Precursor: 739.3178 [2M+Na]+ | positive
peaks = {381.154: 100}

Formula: C18H22N4O4
Precursor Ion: C36H44N8NaO8+
Fragments: 381.154 C18H22N4NaO4+
Instrument: Bruker timsTOF Pro 2
Collision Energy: stepped 20/40/60 eV
Ccs: 263.9
